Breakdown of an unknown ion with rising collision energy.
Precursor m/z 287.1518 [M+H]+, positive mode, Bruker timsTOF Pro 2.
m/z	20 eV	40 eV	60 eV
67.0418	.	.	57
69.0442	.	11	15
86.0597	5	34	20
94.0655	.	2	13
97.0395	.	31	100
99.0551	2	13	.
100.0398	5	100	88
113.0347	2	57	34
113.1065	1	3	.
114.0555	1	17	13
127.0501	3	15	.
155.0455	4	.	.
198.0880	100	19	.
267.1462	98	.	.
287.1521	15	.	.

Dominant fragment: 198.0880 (C8H12N3O3+) at low energy, 97.0395 (C4H5N2O+) at high energy.
fragments	267.1462 C12H19N4O3+; 198.0880 C8H12N3O3+; 127.0501 C5H7N2O2+; 114.0555 C5H8NO2+; 113.0347 C4H5N2O2+; 100.0398 C4H6NO2+; 99.0551 C4H7N2O+; 97.0395 C4H5N2O+
formula	C12H19FN4O3
smiles	Cc1noc(COCC(=O)N2CCNCC(C)(F)C2)n1
name	1-(6-fluoro-6-methyl-1,4-diazepan-1-yl)-2-[(3-methyl-1,2,4-oxadiazol-5-yl)methoxy]ethan-1-one
